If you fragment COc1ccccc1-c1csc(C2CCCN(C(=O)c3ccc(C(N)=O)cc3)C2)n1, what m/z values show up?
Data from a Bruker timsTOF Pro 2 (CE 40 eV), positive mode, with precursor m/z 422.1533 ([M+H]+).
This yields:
intense, above 30% of base peak: 258.095 [C15H16NOS+]; 148.040 [C8H6NO2+] | moderate, 5-30%: 243.071 [C14H13NOS+]; 422.153 [C23H24N3O3S+]; 260.093; 405.128 [C23H21N2O3S+]; 103.018 [C7H3O+]; 242.063 [C14H12NOS+]; 120.045 [C7H6NO+] | faint, below 5%: 192.048 [C10H10NOS+]; 232.080 [C13H14NOS+]; 165.037; 245.082; 273.105 [C15H17N2OS+]
Ion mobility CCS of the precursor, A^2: 202.1
